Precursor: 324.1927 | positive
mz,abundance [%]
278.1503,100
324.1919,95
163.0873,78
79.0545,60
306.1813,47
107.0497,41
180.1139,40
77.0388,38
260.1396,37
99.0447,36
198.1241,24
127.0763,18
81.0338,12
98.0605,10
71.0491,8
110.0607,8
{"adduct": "[M+H]+", "neutral_mass": "323.1845", "formula": "C16H25N3O4", "neutral_losses": "H2O (water) to 306.1813; C2H6O (ethanol) to 278.1503", "groups": "amide, alcohol", "smiles": "CCOC1CC(C(=O)NCC2CC(c3nc(C)no3)CC2O)C1", "instrument": "Bruker timsTOF Pro 2", "collision_energy": "stepped 20/40/60 eV", "ccs": "184.9"}
